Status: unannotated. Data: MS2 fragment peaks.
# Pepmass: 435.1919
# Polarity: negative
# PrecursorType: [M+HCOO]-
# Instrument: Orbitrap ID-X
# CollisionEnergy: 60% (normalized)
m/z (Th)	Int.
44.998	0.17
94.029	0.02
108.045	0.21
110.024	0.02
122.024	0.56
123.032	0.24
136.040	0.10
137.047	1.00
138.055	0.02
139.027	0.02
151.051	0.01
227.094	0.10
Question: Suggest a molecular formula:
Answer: C24H26N2O3
Question: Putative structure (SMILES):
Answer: Cc1ccc(COc2cn(CC(=O)NCCc3ccccc3)c(C)cc2=O)cc1
